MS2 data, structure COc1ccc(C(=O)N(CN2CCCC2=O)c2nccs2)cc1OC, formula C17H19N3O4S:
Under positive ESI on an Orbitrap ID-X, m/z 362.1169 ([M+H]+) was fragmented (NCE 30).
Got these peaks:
strong: 98.060 [C5H8NO+] | medium: 165.055 [C9H9O3+] / 70.065 [C4H8N+]
